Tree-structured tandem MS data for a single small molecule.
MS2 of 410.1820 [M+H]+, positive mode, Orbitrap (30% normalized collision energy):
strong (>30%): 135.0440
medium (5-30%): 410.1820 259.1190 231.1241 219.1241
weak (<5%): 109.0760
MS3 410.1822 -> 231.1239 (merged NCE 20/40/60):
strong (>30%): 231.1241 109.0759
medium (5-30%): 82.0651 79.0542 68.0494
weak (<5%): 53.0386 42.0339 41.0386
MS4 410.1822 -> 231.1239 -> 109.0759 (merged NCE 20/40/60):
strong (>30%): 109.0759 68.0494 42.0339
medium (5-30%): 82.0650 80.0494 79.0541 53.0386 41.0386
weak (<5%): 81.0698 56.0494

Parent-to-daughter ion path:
C21H24N5O4+ -(C9H9NO3)-> C12H15N4O+ -(C6H6N2O)-> C6H9N2+
Question: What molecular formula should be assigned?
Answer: C21H23N5O4
Question: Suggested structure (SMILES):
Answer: Cc1cc(C)n(-c2nc(C)c(C)c(=O)n2CC(=O)NCc2ccc3c(c2)OCO3)n1
